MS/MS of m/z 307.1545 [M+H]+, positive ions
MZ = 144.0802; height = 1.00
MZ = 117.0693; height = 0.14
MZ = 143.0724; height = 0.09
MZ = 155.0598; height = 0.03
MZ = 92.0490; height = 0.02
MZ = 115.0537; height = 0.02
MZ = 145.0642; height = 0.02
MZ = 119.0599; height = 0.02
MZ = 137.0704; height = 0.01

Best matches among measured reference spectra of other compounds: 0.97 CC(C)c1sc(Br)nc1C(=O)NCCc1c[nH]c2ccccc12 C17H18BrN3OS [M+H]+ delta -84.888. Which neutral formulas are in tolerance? C17H22O5 (+1.6 ppm), C10H19F5N4O (-2.2 ppm), C11H15FN10 (+2.3 ppm), C18H18N4O (-2.7 ppm); 14 CHNOPSFCl formulas within 5 ppm. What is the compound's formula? C18H18N4O. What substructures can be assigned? amide; benzene ring; indole; pyrimidine. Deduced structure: O=C(NCCc1c[nH]c2ccccc12)c1cc(C2CC2)ncn1. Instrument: Orbitrap ID-X. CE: NCE 60%.
